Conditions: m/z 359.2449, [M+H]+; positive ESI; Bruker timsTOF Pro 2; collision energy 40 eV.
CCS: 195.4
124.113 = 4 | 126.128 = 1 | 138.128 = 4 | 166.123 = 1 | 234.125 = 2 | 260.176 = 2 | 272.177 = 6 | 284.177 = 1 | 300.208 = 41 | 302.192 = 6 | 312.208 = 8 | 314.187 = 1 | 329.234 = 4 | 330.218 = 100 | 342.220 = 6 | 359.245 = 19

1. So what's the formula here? C20H30N4O2
2. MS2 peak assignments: 330.218 C19H28N3O2+; 312.208 C19H26N3O+; 300.208 C18H26N3O+
3. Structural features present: amide, secondary amine, piperidine, imidazole
4. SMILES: c12c(ncn1CC(=O)N1CCC3(CCC3)CC1)C1(CCOCC1)NCC2
